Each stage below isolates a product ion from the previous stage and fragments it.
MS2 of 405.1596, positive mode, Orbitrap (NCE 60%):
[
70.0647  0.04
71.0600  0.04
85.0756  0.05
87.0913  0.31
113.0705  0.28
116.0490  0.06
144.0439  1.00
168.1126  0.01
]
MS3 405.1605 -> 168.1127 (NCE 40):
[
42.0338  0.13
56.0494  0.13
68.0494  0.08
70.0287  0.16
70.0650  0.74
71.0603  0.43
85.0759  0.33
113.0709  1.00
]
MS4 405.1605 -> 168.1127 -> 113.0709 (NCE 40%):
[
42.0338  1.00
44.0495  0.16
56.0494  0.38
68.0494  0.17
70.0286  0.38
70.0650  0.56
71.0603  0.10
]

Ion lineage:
C19H25N4O4S+ -(C11H11NO3S)-> C8H14N3O+ -(C3H5N)-> C5H9N2O+
1. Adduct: [M+H]+
2. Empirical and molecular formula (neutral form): C19H24N4O4S
3. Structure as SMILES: CSCCC(NC(=O)N1CCN(C(=O)c2c[nH]c3ccccc23)CC1)C(=O)O
